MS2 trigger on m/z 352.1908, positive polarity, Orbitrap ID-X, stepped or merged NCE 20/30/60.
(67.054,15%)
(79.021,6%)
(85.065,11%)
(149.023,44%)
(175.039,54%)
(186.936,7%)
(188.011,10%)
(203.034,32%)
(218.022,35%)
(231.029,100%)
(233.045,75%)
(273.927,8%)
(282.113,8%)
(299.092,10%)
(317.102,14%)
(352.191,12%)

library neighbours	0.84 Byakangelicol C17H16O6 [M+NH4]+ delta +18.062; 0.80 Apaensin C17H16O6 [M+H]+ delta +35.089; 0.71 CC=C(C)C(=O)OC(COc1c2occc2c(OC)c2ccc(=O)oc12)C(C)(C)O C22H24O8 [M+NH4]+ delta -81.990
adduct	[M+H]+
candidate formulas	C22H25NO3 (+0.2 ppm), C16H31Cl2N3O (-2.5 ppm), C19H26FNO4 (-3.0 ppm); 20 CHNOPSFCl formulas within 5 ppm
formula	C22H25NO3
fragments	282.113 C17H16NO3+; 149.023 C8H5O3+; 67.054 C5H7+
class	Tetralins
groups	carboxylic acid; amide; benzene ring
smiles	C1(C)(C)CCC(C)(C)c2cc(NC(=O)c3ccc(C(=O)O)cc3)ccc21
name	Tamibarotene
